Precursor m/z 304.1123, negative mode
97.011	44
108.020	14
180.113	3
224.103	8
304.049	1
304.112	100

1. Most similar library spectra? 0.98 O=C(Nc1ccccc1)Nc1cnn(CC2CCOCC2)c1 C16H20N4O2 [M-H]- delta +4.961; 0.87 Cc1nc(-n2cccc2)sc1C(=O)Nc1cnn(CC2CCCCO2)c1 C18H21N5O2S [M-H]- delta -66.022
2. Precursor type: [M-H]-
3. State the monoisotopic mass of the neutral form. 305.1198
4. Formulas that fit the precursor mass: C15H19N3O2S (-0.7 ppm), C7H21ClFN7OS (-1.7 ppm), C8H22ClFN5O2P (+4.0 ppm), C16H20NO3P (+4.9 ppm); 22 CHNOPSFCl formulas within 5 ppm
5. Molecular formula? C15H19N3O2S
6. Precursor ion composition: C15H18N3O2S-
7. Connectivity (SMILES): N(C(=O)Cc1cccs1)c1cnn(CC2CCOCC2)c1
8. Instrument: Orbitrap ID-X
9. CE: NCE 20
